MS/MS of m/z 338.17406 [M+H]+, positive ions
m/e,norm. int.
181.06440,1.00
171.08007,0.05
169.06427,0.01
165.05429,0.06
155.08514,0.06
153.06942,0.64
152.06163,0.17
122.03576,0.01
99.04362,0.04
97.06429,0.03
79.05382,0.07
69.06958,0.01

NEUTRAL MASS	337.1678
FORMULA	C21H23NO3
SMILES	O=C(NC1CCC2OCCOC2C1)c1ccc(-c2ccccc2)cc1
INSTRUMENT	Orbitrap ID-X
COLLISION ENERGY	NCE 60
